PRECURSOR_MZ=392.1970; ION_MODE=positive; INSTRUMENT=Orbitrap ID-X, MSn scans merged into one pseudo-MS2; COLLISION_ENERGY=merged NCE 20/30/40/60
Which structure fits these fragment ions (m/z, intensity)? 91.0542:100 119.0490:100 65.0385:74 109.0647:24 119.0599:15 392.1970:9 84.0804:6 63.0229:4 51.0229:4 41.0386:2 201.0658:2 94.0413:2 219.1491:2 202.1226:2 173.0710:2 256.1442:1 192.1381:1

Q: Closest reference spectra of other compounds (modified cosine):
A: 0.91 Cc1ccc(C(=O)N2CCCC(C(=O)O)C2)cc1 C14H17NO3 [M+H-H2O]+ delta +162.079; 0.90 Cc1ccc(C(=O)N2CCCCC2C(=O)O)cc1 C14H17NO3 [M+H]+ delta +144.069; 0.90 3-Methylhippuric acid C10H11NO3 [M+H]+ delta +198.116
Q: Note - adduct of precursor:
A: [M+H]+
Q: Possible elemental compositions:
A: C23H25N3O3 (+0.3 ppm), C18H26ClN7O (+2.5 ppm), C11H29N5O10 (-4.4 ppm); 39 CHNOPSFCl formulas within 5 ppm
Q: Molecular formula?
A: C23H25N3O3
Q: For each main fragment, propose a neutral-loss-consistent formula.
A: 119.0490 C8H7O+; 91.0542 C7H7+; 65.0385 C5H5+
Q: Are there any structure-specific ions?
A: 91.0542 = benzyl/tropylium, 84.0804 = tetrahydropyridinium (piperidine type)
Q: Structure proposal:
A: Cc1ccc(C(=O)N2CCC(NC(=O)Cc3ccc4c(c3)NC(=O)C4)CC2)cc1
